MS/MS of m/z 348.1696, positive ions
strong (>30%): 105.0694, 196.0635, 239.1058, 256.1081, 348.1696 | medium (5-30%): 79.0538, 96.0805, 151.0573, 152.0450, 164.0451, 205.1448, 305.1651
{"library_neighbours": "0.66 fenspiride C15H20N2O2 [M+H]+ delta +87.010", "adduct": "[M+H]+", "neutral_mass": "347.1634", "candidate_formulas": "C12H27ClFN3O5 (0.0 ppm), C13H22F5N3O2 (-2.6 ppm), C21H21N3O2 (-3.0 ppm), C15H26ClN3O4 (+3.3 ppm); 24 CHNOPSFCl formulas within 5 ppm", "formula": "C21H21N3O2", "precursor_ion": "C21H22N3O2+", "fragments": "305.1651 C20H21N2O+, 256.1081 C14H14N3O2+, 164.0451 C7H6N3O2+, 152.0450 C6H6N3O2+, 105.0694 C8H9+, 79.0538 C6H7+", "neutral_losses": "CHNO (isocyanic acid) to 305.1651; C7H8 (toluene) to 256.1081", "rdbe": "13", "smiles": "c1(C2NC(=O)NC3=C2C(=O)N(CCc2ccccc2)C3)ccccc1C", "instrument": "Orbitrap ID-X", "collision_energy": "NCE 20/30/60 merged"}
